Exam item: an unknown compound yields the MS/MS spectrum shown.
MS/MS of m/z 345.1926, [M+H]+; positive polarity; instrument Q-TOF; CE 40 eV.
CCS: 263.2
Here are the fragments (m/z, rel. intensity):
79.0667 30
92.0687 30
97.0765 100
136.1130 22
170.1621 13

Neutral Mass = 344.1848
Formula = C18H24N4O3
Groups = amide, tertiary amine, benzene ring, piperazine
Smiles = Cc1noc(C2CN(C(=O)COc3c(C)cccc3C)CCN2C)n1
